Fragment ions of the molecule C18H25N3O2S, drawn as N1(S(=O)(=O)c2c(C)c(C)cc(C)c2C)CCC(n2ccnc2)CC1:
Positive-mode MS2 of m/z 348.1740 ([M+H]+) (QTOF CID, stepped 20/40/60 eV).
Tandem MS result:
major [over 30%]: m/z 133.1018 [C10H13+], 348.1745 [C18H26N3O2S+]
moderate [5 to 30%]: m/z 91.0545, 105.0702, 280.1369 [C15H22NO2S+]
minor [up to 5%]: m/z 82.0654 [C5H8N+], 117.0702 [C9H9+], 118.0779 [C9H10+]
Collision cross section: 187.4
